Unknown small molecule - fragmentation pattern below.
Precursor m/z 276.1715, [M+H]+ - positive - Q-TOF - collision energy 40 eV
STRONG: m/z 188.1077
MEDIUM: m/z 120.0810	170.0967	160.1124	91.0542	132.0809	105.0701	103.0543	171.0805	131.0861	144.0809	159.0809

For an [M+H]+ ion, the uncharged species has mass 276.1715 - 1.0073 = 275.1642 Da.
The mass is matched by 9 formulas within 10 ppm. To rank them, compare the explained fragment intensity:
C15H21N3O2 +3.1 ppm, 100%
C8H18FN9O +8.7 ppm, 51%
C10H22ClN7 +6.2 ppm, 45%
C8H21N9S +0.6 ppm, 20%
C13H26NO3P -2.9 ppm, 3%
Most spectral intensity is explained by C15H21N3O2; it sits at +3.1 ppm with RDBE 7.
Explained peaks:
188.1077 C12H14NO+, loss of C3H8N2O
170.0967 C12H12N+, loss of C3H10N2O2
160.1124 C11H14N+, loss of C4H8N2O2
120.0810 C8H10N+, loss of C7H12N2O2
91.0542 C7H7+, loss of C8H15N3O2; benzyl/tropylium
Parts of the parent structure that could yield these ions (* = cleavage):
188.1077 *C(CN1CCCC1=O)c1ccccc1
120.0810 *CC(N*)c1ccccc1
91.0542 *C(*)c1ccccc1
Spectrum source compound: CN(C)C(=O)NC(CN1CCCC1=O)c1ccccc1, C15H21N3O2.
